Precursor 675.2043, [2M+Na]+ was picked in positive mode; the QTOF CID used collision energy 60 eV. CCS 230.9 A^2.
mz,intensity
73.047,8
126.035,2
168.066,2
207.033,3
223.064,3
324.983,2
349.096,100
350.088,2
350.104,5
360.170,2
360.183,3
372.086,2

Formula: C15H16F2N2O4
Smiles: O=C(O)CCCNC(=O)C1CC(=O)N(c2cc(F)cc(F)c2)C1
